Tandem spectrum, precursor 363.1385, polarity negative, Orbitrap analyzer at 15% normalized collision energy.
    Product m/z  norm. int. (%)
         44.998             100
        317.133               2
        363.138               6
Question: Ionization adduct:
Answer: [M+HCOO]-
Question: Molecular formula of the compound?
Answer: C17H22N2O2S
Question: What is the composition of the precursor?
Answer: C18H23N2O4S-
Question: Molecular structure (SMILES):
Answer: O=C(NCCC(CCO)c1cccs1)NCc1ccccc1
Question: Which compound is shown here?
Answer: 1-benzyl-3-(5-hydroxy-3-(thiophen-2-yl)pentyl)urea
